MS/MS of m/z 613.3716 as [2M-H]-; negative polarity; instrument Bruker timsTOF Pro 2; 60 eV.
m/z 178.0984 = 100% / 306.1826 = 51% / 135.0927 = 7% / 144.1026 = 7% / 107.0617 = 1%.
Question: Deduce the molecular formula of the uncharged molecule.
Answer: C16H25N3O3
Question: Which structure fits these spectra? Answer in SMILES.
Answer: CCC(CC)(CNC(=O)C1CCc2cnc(C)n2C1)C(=O)O
